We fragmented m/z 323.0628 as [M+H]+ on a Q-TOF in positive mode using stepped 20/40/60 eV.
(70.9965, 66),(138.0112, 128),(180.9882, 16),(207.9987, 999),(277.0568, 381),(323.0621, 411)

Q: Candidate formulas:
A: C12H16ClFN2O3S (+0.3 ppm), C15H15ClN2O2S (+3.9 ppm), C8H14F3N2O6P (+4.2 ppm), C16H10N4O2S (+9.6 ppm); 98 CHNOPSFCl formulas within 10 ppm
Q: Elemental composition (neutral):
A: C15H15ClN2O2S
Q: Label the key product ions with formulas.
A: 277.0568 C14H14ClN2S+, 207.9987 C10H7ClNS+
Q: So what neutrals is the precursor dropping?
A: CH2O2 (formic acid (or H2O + CO)) to 277.0568
Q: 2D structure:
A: c1cc(Cl)ccc1-c1nc(CN2CCCC2C(=O)O)cs1
